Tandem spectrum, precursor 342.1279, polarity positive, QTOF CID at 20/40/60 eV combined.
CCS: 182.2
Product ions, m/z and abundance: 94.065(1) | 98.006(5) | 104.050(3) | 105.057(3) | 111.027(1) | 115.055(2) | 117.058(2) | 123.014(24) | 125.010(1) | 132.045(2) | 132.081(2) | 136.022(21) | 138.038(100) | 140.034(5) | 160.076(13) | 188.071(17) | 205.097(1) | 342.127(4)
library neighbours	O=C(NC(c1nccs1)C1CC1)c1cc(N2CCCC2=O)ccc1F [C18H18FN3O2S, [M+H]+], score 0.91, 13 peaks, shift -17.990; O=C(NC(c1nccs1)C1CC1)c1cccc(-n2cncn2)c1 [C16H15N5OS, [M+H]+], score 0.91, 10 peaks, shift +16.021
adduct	[M+H]+
neutral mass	341.1198
formula	C18H19N3O2S
fragments	138.038 C7H8NS+; 136.022 C7H6NS+; 123.014 C6H5NS+
smiles	O=C(NC(c1nccs1)C1CC1)c1cccc(N2CCCC2=O)c1
name	N-[cyclopropyl(1,3-thiazol-2-yl)methyl]-3-(2-oxopyrrolidin-1-yl)benzamide
